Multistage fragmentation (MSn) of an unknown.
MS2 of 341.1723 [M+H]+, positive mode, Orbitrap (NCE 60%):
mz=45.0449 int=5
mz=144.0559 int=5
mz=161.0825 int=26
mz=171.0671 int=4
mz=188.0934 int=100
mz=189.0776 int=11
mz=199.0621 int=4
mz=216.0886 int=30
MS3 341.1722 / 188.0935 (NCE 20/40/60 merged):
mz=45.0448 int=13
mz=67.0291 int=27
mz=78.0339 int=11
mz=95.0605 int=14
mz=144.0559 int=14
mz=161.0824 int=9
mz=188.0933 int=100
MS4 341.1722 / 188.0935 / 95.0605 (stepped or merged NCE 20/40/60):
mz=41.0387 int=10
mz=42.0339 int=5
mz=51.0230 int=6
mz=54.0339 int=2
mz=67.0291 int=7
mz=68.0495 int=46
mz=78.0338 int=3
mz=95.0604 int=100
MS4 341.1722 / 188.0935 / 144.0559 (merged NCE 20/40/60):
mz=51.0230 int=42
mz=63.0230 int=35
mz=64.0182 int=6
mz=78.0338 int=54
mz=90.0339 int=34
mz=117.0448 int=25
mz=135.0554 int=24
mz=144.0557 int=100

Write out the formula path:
C17H21N6O2+, minus C8H11NO2 gives C9H10N5+, minus C4H3N3 gives C5H7N2+
C17H21N6O2+, minus C8H11NO2 gives C9H10N5+, minus CH4N2 gives C8H6N3+
Provide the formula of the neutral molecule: C17H20N6O2. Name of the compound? Tomivosertib. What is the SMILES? Cc1cc(Nc2cc(N)ncn2)c(=O)n2c1C(=O)NC21CCCCC1.
